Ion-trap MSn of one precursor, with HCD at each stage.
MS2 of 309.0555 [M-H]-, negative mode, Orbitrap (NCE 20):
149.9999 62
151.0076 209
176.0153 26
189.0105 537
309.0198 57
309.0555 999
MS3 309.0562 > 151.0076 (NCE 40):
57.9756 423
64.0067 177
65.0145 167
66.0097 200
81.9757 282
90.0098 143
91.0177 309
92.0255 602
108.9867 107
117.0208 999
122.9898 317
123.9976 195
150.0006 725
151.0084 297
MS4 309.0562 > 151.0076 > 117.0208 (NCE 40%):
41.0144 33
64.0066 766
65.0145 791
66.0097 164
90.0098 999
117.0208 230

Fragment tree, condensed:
C14H9N6OS- -(C9H6N2O)-> C5H3N4S- -(H2S)-> C5HN4-
From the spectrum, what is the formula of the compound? C14H10N6OS
Molecular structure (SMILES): c1(SCc2nnc(-c3ccccc3)o2)ncnc2nc[nH]c12
Best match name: 6-{[(5-phenyl-1,3,4-oxadiazol-2-yl)methyl]sulfanyl}-9H-purine
